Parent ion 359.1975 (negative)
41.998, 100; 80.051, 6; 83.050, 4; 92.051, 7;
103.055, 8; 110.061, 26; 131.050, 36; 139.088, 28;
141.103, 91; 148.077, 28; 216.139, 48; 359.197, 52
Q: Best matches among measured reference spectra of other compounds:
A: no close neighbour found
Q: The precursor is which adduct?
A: [M-H]-
Q: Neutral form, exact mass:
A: 360.2049
Q: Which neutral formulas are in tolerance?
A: C18H30F2N2OS (+0.2 ppm), C20H28N2O4 (-0.4 ppm), C15H29ClN6O2 (+2.0 ppm); 23 CHNOPSFCl formulas within 5 ppm
Q: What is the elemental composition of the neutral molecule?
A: C20H28N2O4
Q: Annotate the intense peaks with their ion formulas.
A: 216.139 C14H18NO-; 148.077 C9H10NO-; 141.103 C7H13N2O-; 139.088 C7H11N2O-; 131.050 C9H7O-; 110.061 C6H8NO-; 103.055 C8H7-; 41.998 CNO-
Q: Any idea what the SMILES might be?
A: c1(C(=O)O)ccc(CCC(=O)N2CCC(C(=O)N(C)C(C)C)CC2)cc1
Q: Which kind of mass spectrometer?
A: Orbitrap ID-X, MSn scans merged into one pseudo-MS2
Q: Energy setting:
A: merged NCE 20/40/45/60
